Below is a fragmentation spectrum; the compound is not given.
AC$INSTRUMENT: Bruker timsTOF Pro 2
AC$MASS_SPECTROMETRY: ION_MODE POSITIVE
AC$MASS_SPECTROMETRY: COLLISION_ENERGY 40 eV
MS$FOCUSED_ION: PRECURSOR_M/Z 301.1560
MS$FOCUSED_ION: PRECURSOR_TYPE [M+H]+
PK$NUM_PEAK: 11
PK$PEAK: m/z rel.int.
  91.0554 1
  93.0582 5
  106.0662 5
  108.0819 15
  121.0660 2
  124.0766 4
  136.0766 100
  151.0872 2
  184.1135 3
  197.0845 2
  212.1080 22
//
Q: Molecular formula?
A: C17H20N2O3
Q: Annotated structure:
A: COC(C(=O)NCc1c(C)cc(C)[nH]c1=O)c1ccccc1
